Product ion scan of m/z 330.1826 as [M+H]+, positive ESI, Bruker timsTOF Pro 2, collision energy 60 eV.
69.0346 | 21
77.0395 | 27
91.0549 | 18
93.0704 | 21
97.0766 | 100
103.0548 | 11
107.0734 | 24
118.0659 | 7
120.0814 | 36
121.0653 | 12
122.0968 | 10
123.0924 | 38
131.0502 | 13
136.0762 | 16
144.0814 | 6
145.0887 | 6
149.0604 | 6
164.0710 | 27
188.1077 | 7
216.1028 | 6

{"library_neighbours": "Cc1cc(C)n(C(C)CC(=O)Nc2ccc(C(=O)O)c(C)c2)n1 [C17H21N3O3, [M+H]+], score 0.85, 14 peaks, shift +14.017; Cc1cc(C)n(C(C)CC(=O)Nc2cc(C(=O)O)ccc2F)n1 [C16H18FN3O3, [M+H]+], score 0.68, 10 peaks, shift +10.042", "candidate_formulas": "C18H23F4N (-4.1 ppm), C18H23N3O3 (+4.2 ppm), C12H24N7O2P (+7.3 ppm), C23H23NO (-8.0 ppm); 34 CHNOPSFCl formulas within 10 ppm", "formula": "C18H23N3O3", "fragments": "123.0924 C7H11N2+, 120.0814 C8H10N+, 97.0766 C5H9N2+", "diagnostic_ions": "77.0395 = phenyl", "smiles": "Cc1cc(C)n(C(C)CC(=O)Nc2cc(C(=O)O)c(C)cc2C)n1", "name": "5-[3-(3,5-dimethyl-1H-pyrazol-1-yl)butanamido]-2,4-dimethylbenzoic acid"}
